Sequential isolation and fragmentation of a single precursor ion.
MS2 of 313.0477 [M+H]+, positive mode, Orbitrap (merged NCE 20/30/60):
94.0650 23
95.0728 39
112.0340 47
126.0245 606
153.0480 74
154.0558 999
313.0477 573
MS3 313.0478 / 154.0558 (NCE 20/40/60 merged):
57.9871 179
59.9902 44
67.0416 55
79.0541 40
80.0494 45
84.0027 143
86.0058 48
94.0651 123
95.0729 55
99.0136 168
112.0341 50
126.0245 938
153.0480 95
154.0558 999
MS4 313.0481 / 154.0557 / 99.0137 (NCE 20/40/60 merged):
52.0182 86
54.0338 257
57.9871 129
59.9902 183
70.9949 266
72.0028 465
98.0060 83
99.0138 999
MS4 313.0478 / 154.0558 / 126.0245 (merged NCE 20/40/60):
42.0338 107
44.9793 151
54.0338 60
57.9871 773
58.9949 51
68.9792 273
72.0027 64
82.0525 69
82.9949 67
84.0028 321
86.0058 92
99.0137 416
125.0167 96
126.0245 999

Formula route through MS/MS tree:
C13H14FN2O2S2+, minus C6H4FO2S gives C7H10N2S+, minus C3H5N gives C4H5NS+
C13H14FN2O2S2+, minus C6H4FO2S gives C7H10N2S+, minus C2H4 gives C5H6N2S+
formula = C13H13FN2O2S2
smiles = O=S(=O)(Nc1nc2c(s1)CCCC2)c1ccc(F)cc1
